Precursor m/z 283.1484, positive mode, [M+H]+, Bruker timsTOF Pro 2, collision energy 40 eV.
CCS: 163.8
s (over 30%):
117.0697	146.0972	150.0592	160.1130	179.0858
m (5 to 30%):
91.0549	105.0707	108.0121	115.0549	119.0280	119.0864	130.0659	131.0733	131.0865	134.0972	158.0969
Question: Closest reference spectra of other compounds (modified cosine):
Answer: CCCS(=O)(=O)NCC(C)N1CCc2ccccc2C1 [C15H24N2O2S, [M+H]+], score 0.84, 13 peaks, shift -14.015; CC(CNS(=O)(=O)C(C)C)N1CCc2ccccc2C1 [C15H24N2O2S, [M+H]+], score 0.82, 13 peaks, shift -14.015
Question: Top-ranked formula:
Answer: C14H22N2O2S
Question: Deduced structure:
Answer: CCCS(=O)(=O)NCCN1CCc2ccccc2C1
